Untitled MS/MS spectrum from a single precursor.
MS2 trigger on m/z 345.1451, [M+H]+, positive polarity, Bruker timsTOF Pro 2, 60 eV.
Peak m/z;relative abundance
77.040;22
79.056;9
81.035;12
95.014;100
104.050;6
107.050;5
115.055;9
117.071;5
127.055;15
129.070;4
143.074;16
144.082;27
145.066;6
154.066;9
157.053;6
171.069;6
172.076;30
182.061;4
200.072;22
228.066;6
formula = C18H20N2O5
smiles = c1coc(C(=O)Nc2cc(C(=O)NCC(=O)OC(C)C)ccc2C)c1
